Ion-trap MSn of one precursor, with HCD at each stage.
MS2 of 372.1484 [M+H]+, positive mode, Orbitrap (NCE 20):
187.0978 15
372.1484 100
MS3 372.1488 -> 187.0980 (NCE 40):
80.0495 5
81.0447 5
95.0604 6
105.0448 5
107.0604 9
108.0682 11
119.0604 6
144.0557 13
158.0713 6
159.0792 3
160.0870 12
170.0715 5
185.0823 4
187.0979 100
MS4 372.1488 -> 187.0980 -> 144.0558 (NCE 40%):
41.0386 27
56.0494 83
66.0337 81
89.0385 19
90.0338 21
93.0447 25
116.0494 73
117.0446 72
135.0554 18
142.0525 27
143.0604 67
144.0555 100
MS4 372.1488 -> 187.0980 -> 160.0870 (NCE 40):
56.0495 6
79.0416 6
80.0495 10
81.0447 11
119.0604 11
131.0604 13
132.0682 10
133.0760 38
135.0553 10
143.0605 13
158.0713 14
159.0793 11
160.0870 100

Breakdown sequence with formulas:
C18H22N5O2S+ -(C8H11NO2S)-> C10H11N4+ -(C2H5N)-> C8H6N3+
C18H22N5O2S+ -(C8H11NO2S)-> C10H11N4+ -(CHN)-> C9H10N3+
FORMULA: C18H21N5O2S
SMILES: Cc1ccc(C)c(S(=O)(=O)NCCNc2ccc(-n3cccc3)nn2)c1
